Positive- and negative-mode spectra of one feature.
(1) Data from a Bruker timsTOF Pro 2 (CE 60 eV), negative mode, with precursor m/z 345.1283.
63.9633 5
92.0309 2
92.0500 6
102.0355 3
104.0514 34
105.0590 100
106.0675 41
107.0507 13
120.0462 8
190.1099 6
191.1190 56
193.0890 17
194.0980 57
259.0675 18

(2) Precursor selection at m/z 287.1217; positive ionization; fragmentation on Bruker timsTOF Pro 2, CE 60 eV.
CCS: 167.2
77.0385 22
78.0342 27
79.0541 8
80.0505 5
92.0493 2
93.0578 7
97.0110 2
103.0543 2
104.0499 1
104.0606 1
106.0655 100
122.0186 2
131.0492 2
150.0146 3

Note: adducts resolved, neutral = 286.1144 from 345.1283 as [M+CH3COO]-; 286.1144 from 287.1217 as [M+H]+.
1. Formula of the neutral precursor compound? C16H18N2OS
2. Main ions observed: from the [M+CH3COO]- precursor, 191.1190 C11H15N2O-, 190.1099 C11H14N2O-, 106.0675 C7H8N-, 105.0590 C7H7N-, 104.0514 C7H6N-
3. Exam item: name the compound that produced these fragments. 2-(5-methylthiophen-2-yl)-N-[2-(pyridin-3-yl)ethyl]cyclopropane-1-carboxamide
4. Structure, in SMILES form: Cc1ccc(C2CC2C(=O)NCCc2cccnc2)s1
